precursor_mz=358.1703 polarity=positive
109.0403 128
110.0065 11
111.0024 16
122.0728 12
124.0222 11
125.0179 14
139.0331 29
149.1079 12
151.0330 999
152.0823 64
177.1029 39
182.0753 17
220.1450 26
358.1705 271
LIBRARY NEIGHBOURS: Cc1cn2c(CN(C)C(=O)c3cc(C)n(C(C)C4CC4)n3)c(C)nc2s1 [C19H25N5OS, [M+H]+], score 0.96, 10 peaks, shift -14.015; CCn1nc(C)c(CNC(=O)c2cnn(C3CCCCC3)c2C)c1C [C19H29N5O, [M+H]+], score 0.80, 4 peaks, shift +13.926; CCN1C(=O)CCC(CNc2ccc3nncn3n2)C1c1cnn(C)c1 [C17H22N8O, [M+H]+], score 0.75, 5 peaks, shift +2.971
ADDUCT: [M+H]+
CANDIDATE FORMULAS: C13H27NO10 (-1.3 ppm), C18H23N5OS (+1.9 ppm), C23H20FN3 (-3.1 ppm); 52 CHNOPSFCl formulas within 10 ppm
FORMULA: C18H23N5OS
PRECURSOR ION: C18H24N5OS+
FRAGMENTS: 152.0823 C7H10N3O+; 151.0330 C7H7N2S+; 109.0403 C5H5N2O+
SMILES: c1(C)nc2sccn2c1CN(C)C(=O)c1cc(C)n(C(C)C2CC2)n1
INSTRUMENT: Bruker timsTOF Pro 2
COLLISION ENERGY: 20/40/60 eV combined
CCS: 191.5
